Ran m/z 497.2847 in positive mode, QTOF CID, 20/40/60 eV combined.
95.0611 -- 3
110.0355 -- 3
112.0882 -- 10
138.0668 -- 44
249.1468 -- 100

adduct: [2M+H]+
neutral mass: 248.1386
formula: C11H16N6O
smiles: O=C(Nc1cnn(CC)c1)Nc1c(C)n[nH]c1C
